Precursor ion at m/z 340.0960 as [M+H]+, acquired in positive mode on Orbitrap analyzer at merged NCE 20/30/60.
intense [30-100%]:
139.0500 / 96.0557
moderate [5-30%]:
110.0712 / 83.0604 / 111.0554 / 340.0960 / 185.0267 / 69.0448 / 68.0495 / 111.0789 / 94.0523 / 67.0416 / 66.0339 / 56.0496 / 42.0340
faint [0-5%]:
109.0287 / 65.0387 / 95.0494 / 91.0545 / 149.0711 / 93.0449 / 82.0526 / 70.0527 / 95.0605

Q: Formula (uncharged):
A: C14H17N3O5S
Q: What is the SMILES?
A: c1c(C(NS(=O)(=O)c2ccc(OCC)cc2)C(=O)O)cnn1C
